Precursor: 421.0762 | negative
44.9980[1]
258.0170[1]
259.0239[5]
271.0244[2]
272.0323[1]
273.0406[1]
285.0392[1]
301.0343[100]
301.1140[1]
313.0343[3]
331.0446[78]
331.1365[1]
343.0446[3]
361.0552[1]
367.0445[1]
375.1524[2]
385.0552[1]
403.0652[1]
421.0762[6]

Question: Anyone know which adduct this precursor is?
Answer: [M-H]-
Question: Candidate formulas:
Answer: C12H23O14P (+2.2 ppm), C17H20F2O8S (-2.9 ppm), C19H18O11 (-3.4 ppm); 139 CHNOPSFCl formulas within 5 ppm
Question: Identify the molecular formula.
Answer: C19H18O11
Question: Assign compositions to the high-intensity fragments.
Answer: 331.0446 C16H11O8-, 301.0343 C15H9O7-, 259.0239 C13H7O6-
Question: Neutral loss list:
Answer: C6H10O5 (an anhydrohexose) to 259.0239
Question: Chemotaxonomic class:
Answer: 1-benzopyrans
Question: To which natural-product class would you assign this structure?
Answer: Shikimates and Phenylpropanoids / Xanthones / Plant xanthones
Question: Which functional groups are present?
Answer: phenol, alcohol, benzene ring
Question: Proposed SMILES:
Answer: O=c1c2cc(O)c(O)cc2oc2c(C3OC(CO)C(O)C(O)C3O)c(O)cc(O)c12
Question: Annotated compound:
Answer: Isomangiferin
Question: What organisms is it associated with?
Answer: Iris domestica, Mangifera indica, Hypericum sikokumontanum, Hypericum maculatum and others
Question: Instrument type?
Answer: Orbitrap ID-X
Question: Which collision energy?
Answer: NCE 30%
